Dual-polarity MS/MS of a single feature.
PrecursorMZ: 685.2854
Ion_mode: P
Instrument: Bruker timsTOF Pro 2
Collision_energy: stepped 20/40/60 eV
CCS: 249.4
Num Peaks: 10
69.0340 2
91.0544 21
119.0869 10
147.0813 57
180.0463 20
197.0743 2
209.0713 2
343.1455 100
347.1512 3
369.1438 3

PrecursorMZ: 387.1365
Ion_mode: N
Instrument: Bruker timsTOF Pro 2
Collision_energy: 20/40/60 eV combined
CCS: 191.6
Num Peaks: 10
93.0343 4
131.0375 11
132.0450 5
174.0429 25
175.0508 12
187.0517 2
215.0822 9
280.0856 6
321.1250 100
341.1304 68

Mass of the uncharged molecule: 342.1391 from 685.2854 as [2M+H]+, 342.1383 from 387.1365 as [M+HCOO]-.
1. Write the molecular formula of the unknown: C19H19FN2O3
2. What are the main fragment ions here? from the [M+HCOO]- precursor, 341.1304 C19H18FN2O3-; 321.1250 C19H17N2O3-; 280.0856 C16H12N2O3-; 175.0508 C9H7N2O2-; 131.0375 C8H5NO-
3. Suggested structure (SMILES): C=CCOc1ccccc1CNC(=O)c1ccc(F)c(NC(C)=O)c1
